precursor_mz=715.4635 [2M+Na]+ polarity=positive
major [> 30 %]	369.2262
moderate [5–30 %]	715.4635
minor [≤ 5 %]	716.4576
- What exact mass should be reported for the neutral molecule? 346.2369
- Chemical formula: C19H30N4O2
- Formula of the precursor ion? C38H60N8NaO4+
- Top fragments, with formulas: 369.2262 C19H30N4NaO2+
- MS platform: Bruker timsTOF Pro 2
- Which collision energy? 20 eV
- Collision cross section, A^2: 272.3
